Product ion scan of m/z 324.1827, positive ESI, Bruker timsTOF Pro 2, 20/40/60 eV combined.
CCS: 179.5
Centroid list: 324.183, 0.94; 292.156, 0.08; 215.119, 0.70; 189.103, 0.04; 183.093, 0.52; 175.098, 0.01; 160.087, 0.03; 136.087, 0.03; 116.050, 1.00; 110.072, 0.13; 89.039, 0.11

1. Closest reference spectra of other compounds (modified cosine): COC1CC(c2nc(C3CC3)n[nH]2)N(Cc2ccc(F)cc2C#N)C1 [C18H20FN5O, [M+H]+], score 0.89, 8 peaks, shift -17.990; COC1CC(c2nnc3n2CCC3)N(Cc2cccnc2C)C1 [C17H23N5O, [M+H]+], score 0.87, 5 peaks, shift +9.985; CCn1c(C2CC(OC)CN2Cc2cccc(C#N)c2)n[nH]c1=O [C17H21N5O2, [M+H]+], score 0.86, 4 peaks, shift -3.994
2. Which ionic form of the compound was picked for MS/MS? [M+H]+
3. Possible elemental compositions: C15H22FN5O2 (-1.0 ppm), C18H21N5O (+2.5 ppm), C15H27F2NO2S (+7.3 ppm), C15H25N5OS (-7.9 ppm); 22 CHNOPSFCl formulas within 10 ppm
4. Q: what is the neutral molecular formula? C18H21N5O
5. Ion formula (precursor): C18H22N5O+
6. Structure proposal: COC1CC(c2nc(C3CC3)n[nH]2)N(Cc2cccc(C#N)c2)C1
